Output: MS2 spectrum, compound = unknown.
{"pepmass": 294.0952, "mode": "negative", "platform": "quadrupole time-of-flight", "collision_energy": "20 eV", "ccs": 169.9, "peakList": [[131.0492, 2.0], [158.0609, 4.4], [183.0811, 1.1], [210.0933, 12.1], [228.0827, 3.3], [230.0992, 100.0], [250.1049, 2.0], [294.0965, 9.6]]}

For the [M-H]- case the neutral comes to 294.0952 + 1.0073 = 295.1025 Da.
Elemental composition C15H15F2NO3 (+1.6 ppm, RDBE 8), picked from 32 formulas within 10 ppm.
Annotated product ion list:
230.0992 C14H13FNO-, loss of CHFO2
228.0827 C14H11FNO-, loss of CH3FO2
158.0609 C10H8NO-, loss of C5H6F2O2
With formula C15H15F2NO3, the structure that explains the spectrum is O=C(O)C1CCN(Cc2coc3ccccc23)CC1(F)F.
